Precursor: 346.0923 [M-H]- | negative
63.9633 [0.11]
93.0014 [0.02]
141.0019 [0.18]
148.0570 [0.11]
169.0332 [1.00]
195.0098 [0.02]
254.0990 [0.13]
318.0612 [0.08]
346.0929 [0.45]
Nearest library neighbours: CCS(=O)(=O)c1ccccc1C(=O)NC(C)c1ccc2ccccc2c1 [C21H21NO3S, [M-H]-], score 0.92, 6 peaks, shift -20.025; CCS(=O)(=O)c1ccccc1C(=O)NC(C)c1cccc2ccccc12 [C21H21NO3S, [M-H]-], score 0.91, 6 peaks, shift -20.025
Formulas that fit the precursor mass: C18H18FNO3S (+1.2 ppm), C13H22ClN5S2 (-2.7 ppm), C9H17F3N5O4P (+7.3 ppm), C12H23ClFNO5S (+7.6 ppm); 83 CHNOPSFCl formulas within 10 ppm
Anyone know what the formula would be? C18H18FNO3S
Exercise: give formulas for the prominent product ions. 254.0990 C16H13FNO-, 169.0332 C8H9O2S-, 148.0570 C9H7FN-, 141.0019 C6H5O2S-, 63.9633 O2S-
Notes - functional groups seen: amide; sulfone; benzene ring; aryl fluoride
Structure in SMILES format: CCS(=O)(=O)c1ccccc1C(=O)NC1CCc2cc(F)ccc21
MS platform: Bruker timsTOF Pro 2
Which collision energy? 20 eV
Collision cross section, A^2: 178.3
